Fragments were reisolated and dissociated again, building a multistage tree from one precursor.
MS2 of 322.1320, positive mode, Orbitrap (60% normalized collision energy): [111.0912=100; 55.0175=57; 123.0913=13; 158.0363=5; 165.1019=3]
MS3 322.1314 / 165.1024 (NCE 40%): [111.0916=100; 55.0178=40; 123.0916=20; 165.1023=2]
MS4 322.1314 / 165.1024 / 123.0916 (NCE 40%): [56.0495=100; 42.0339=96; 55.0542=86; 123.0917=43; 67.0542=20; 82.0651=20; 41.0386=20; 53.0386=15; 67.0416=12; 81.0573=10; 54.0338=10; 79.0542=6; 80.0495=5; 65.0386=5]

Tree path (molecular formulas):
C16H21ClN3O2+, minus C7H8ClNO gives C9H13N2O+, minus C2H2O gives C7H11N2+
{"adduct": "[M+H]+", "formula": "C16H20ClN3O2", "smiles": "COc1ccc(Cl)cc1NC(=O)CCn1nc(C)c(C)c1C"}
